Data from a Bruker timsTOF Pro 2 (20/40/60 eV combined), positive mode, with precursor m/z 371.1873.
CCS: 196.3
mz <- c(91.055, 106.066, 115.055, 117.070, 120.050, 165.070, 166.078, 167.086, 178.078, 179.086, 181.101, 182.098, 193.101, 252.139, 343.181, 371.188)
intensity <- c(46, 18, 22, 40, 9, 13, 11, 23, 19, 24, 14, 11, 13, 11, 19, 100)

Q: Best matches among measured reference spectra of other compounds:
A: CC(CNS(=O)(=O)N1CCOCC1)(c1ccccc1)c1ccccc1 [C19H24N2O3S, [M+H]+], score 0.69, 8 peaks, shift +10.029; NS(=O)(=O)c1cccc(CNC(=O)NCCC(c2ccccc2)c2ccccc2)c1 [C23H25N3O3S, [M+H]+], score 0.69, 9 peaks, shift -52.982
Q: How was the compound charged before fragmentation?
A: [M+H]+
Q: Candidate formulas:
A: C17H27ClF4N2 (+0.4 ppm), C13H31N4O4PS (-0.9 ppm), C23H22N4O (+1.8 ppm), C19H27FO6 (+2.3 ppm), C15H29F2N2O4P (-8.9 ppm); 61 CHNOPSFCl formulas within 10 ppm
Q: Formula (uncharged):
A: C23H22N4O
Q: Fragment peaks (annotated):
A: 179.086 C14H11+, 117.070 C9H9+, 91.055 C7H7+
Q: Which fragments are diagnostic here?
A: 91.055 = benzyl/tropylium
Q: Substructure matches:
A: amide; benzene ring
Q: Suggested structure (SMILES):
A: O=C(Cn1nnc2ccccc21)NCCC(c1ccccc1)c1ccccc1
Q: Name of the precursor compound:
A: 2-(1H-1,2,3-benzotriazol-1-yl)-N-(3,3-diphenylpropyl)acetamide
